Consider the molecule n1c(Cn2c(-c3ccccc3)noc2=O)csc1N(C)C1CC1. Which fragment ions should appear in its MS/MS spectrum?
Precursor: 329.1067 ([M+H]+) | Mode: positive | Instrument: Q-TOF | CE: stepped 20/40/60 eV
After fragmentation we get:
68.0495 / 69 [C4H6N+], 70.0653 / 67 [C4H8N+], 70.9951 / 67, 85.0108 / 44, 93.0573 / 38, 94.0652 / 42, 95.0613 / 52, 100.0217 / 84 [C4H6NS+], 107.0697 / 42, 112.0218 / 65 [C5H6NS+], 126.0369 / 160, 133.0766 / 163 [C8H9N2+], 134.0838 / 139, 136.0221 / 73 [C7H6NS+], 138.0364 / 91 [C7H8NS+], 151.0332 / 111 [C7H7N2S+], 152.0408 / 251 [C7H8N2S+], 167.0644 / 1000 [C8H11N2S+], 169.0614 / 55, 329.1070 / 948 [C16H17N4O2S+]
Collision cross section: 174.2
